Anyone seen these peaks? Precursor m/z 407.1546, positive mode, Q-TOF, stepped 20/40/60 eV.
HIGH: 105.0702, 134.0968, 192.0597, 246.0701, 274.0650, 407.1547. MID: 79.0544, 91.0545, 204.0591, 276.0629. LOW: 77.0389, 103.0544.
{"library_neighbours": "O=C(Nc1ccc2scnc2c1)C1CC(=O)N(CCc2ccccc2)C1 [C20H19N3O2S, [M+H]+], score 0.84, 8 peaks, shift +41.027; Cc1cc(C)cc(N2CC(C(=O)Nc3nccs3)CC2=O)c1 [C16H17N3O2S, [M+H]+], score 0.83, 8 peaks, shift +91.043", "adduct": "[M+H]+", "neutral_mass": "406.1463", "formula": "C22H22N4O2S", "fragments": "192.0597 C9H10N3S+, 134.0968 C9H12N+, 105.0702 C8H9+", "groups": "amide, lactam, benzene ring", "smiles": "O=C(Nc1nnc(Cc2ccccc2)s1)C1CC(=O)N(CCc2ccccc2)C1", "name": "N-(5-benzyl-1,3,4-thiadiazol-2-yl)-5-oxo-1-(2-phenylethyl)pyrrolidine-3-carboxamide"}
